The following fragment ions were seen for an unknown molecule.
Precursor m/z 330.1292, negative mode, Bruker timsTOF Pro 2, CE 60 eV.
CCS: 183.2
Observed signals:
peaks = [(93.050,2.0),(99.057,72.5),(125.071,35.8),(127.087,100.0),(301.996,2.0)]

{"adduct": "[M-H]-", "formula": "C17H21N3O2S", "smiles": "CNC(=O)C1CCCN1C(=O)NCCc1csc2ccccc12"}
